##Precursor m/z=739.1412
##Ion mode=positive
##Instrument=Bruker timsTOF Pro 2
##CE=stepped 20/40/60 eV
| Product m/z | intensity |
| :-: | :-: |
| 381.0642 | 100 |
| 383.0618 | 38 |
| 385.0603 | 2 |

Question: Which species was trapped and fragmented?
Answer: [2M+Na]+
Question: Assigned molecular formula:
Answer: C15H19ClN2O4S
